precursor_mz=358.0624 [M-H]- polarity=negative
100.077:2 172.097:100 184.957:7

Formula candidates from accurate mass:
C16H19Cl2NO4 (+1.6 ppm), C11H12F2N7O3P (-2.9 ppm), C11H15FN7O2PS (-9.1 ppm); 119 CHNOPSFCl formulas within 10 ppm
Give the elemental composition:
C16H19Cl2NO4
Annotate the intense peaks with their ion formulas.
184.957 C8H3Cl2O-; 172.097 C8H14NO3-
Seeing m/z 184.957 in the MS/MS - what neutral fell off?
C8H15NO3
Assigned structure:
O=C(O)CCN(C(=O)Cc1cc(Cl)ccc1Cl)C1CCOCC1
Library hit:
3-[2-(2,5-dichlorophenyl)-N-(oxan-4-yl)acetamido]propanoic acid
Instrument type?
Bruker timsTOF Pro 2
CE:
20/40/60 eV combined
CCS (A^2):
194.4
